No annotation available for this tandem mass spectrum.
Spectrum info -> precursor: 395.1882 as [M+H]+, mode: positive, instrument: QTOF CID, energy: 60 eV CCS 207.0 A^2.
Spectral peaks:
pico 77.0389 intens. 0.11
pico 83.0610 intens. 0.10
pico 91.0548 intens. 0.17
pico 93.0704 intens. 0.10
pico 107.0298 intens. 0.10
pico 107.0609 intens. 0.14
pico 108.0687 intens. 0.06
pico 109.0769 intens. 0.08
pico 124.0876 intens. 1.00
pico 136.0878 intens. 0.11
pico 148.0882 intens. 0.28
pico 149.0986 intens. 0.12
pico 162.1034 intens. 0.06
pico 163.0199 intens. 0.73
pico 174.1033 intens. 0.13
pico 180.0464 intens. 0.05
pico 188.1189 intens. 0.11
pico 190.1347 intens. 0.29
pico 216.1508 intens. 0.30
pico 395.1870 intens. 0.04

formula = C22H23FN4O2
groups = amide, aniline nitrogen, benzene ring, piperidine, pyrrolidine, furan, pyrimidine
smiles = Cc1cc(N2C3CCC2CC(NC(=O)c2cc4cc(F)ccc4o2)C3)nc(C)n1
